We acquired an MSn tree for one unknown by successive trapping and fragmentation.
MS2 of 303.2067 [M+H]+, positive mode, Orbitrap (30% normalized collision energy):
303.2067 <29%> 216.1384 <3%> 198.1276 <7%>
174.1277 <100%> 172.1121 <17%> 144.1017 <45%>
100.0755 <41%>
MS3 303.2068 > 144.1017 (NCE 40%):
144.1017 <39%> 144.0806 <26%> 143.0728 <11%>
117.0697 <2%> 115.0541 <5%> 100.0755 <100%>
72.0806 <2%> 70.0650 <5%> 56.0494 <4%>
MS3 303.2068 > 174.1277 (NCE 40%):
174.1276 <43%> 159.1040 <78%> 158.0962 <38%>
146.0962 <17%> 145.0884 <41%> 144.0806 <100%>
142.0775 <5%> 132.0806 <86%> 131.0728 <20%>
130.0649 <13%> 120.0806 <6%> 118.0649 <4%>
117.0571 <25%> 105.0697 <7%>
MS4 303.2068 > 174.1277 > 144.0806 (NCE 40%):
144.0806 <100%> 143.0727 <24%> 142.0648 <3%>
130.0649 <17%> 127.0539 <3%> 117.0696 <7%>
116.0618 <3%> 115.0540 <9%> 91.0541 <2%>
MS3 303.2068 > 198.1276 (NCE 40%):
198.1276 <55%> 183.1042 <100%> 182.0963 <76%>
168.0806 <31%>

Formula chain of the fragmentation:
C18H27N2O2+ -(C11H13N)-> C7H14NO2+
C18H27N2O2+ -(C6H11NO2)-> C12H16N+ -(C2H6)-> C10H10N+
C18H27N2O2+ -(C4H11NO2)-> C14H16N+
Formula: C18H26N2O2. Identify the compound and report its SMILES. c1c(C)ccc2c1c(C)c(C)n2CC(O)CN1CCOCC1.
